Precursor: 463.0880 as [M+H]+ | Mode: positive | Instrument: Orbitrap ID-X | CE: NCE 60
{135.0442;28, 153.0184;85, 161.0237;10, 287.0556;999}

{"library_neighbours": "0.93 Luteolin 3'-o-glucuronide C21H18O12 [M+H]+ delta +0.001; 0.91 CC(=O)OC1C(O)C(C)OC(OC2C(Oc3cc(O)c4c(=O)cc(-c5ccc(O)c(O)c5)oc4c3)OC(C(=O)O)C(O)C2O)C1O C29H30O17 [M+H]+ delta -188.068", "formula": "C21H18O12", "fragments": "287.0556 C15H11O6+, 153.0184 C7H5O4+", "class": "Flavonoid glycosides", "np_class": "Shikimates and Phenylpropanoids; Flavonoids", "smiles": "O=C(O)C1OC(Oc2cc(O)c3c(=O)cc(-c4ccc(O)c(O)c4)oc3c2)C(O)C(O)C1O", "name": "Luteolin-7-glucuronide", "reported_from": "Cynara cardunculus, Sonchus arvensis, Tanacetum parthenium, Origanum vulgare, among others"}
